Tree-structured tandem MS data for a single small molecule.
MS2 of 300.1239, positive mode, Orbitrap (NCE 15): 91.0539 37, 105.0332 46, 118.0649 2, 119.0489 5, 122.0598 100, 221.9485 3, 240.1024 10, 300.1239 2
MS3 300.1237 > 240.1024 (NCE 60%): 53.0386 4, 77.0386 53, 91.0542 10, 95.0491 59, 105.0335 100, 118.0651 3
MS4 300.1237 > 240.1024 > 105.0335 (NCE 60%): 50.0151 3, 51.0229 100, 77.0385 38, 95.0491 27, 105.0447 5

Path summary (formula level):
C17H18NO4+ -(C2H4O2)-> C15H14NO2+ -(C8H9NO)-> C7H5O+
- Precursor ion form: [M+H]+
- What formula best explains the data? C17H17NO4
- Connectivity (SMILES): COC(=O)C(O)C(NC(=O)c1ccccc1)c1ccccc1
